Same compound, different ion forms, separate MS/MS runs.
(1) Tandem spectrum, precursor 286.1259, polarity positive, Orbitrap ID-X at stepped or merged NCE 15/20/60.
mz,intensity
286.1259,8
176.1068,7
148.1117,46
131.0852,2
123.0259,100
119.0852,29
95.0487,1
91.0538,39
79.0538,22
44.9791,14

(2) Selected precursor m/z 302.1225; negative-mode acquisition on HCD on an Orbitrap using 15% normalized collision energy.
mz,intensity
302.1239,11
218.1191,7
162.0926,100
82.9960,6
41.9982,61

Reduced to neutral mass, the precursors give 303.1292 from 286.1259 as [M+H-H2O]+; 303.1298 from 302.1225 as [M-H]-.
FORMULA	C17H21NO2S
FRAGMENTS	from the [M+H-H2O]+ precursor, 148.1117 C10H14N+, 123.0259 C7H7S+, 119.0852 C9H11+, 91.0538 C7H7+, 79.0538 C6H7+
SMILES	CCC(C(=O)NCCC(O)c1cccs1)c1ccccc1
